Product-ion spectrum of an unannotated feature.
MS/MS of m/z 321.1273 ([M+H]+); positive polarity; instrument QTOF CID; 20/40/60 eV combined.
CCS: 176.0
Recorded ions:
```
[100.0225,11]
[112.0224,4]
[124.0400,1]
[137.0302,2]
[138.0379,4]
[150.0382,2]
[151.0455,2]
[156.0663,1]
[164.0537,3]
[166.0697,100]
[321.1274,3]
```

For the [M+H]+ case the neutral comes to 321.1273 - 1.0073 = 320.1200 Da.
At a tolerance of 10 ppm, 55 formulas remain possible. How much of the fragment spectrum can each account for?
C16H20N2O3S +1.7 ppm, 100%
C13H21FN2O4S -1.8 ppm, 100%
C11H21ClN6OS +4.4 ppm, 100%
C10H21N6O2PS +5.0 ppm, 100%
C9H17FN8O2S +6.6 ppm, 100%
Result: C16H20N2O3S (+1.7 ppm, RDBE 8). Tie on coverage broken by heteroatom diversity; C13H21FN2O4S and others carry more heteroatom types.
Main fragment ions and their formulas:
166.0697 C9H12NS+, loss of C7H9NO3
164.0537 C9H10NS+, loss of C7H11NO3
138.0379 C7H8NS+, loss of C9H13NO3
112.0224 C5H6NS+, loss of C11H15NO3
100.0225 C4H6NS+, loss of C12H15NO3
It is 5-(methoxymethyl)-N-[1-(4-methyl-1,3-thiazol-2-yl)cyclopentyl]furan-2-carboxamide, C16H20N2O3S; SMILES string COCc1ccc(C(=O)NC2(c3nc(C)cs3)CCCC2)o1.
